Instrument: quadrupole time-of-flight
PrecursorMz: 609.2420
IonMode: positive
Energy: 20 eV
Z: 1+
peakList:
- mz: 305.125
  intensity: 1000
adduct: [2M+H]+
formula: C14H16N4O4
smiles: Cc1ccc(C)c(-n2cnc(=O)n2CC(=O)NCC(=O)O)c1
name: 2-{2-[2-(2,5-dimethylphenyl)-5-oxo-2,5-dihydro-1H-1,2,4-triazol-1-yl]acetamido}acetic acid
